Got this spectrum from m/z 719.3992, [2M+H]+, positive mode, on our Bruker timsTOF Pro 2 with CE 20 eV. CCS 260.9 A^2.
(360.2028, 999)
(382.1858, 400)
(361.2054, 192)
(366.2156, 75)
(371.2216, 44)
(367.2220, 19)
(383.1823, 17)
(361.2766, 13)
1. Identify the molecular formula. C18H25N5O3
2. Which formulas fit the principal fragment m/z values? 360.2028 C18H26N5O3+
